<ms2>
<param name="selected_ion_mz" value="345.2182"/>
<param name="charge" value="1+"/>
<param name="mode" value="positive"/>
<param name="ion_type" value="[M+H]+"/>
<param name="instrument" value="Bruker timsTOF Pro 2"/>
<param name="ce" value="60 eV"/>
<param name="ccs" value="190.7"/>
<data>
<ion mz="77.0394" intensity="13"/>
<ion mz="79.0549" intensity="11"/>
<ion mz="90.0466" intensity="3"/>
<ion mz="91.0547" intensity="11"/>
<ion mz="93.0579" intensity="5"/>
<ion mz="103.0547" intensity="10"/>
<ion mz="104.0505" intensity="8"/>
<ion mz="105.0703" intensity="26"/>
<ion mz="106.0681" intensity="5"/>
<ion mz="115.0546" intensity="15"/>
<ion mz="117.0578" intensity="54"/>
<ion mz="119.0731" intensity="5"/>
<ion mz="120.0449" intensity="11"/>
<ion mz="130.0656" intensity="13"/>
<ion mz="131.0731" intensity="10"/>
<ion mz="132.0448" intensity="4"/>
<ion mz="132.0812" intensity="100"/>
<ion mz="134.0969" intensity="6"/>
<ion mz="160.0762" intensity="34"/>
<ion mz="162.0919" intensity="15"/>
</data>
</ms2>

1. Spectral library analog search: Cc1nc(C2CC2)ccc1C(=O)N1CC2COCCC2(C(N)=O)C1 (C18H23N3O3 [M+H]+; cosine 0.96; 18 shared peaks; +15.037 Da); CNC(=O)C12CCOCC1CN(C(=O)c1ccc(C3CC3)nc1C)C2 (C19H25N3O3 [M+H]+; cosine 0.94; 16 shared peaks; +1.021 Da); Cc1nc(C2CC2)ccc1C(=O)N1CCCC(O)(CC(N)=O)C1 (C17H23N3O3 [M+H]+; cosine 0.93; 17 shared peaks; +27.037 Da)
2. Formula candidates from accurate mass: C10H29FN8O2S (-2.6 ppm), C20H28N2O3 (+2.7 ppm), C20H31ClF2 (+7.8 ppm), C17H30ClFN4 (-9.8 ppm); 27 CHNOPSFCl formulas within 10 ppm
3. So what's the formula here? C20H28N2O3
4. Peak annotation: 162.0919 C10H12NO+; 160.0762 C10H10NO+; 132.0812 C9H10N+; 117.0578 C8H7N+; 105.0703 C8H9+
5. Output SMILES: O=C(c1ccc(C2CC2)nc1C)N1CC(C)OC2(CCOC(C)C2)C1
